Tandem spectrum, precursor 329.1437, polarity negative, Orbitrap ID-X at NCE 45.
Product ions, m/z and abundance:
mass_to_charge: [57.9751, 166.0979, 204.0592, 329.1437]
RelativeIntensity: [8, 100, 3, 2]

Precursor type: [M-H]-. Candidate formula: C17H22N4OS. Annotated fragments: 204.0592 C10H10N3S-. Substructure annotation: amide, secondary amine, benzene ring, pyrrolidine. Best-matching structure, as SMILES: Cc1cc(C)cc(-c2nnc(NC(=O)CCC3CCNC3)s2)c1.
